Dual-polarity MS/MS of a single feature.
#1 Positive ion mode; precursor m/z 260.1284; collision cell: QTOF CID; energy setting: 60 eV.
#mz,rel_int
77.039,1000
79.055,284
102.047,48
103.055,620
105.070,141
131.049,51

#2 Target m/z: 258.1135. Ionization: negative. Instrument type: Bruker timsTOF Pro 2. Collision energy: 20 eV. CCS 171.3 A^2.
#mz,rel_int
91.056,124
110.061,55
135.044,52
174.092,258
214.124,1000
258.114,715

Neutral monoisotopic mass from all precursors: 259.1211 from 260.1284 as [M+H]+; 259.1208 from 258.1135 as [M-H]-.
Question: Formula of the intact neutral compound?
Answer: C15H17NO3
Question: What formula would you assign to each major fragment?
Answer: from the [M+H]+ precursor, 131.049 C9H7O+; 105.070 C8H9+; 103.055 C8H7+; 79.055 C6H7+; 77.039 C6H5+
Question: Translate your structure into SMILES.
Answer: O=C(O)c1ccc(CCNC(=O)C2CC=CC2)cc1
